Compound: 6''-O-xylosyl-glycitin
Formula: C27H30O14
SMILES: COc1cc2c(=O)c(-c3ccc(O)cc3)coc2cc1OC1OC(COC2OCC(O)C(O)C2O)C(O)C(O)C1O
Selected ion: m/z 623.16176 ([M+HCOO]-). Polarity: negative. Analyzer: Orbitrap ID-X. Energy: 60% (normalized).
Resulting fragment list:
[268.03769] 100
[283.06155] 26
[240.04263] 9
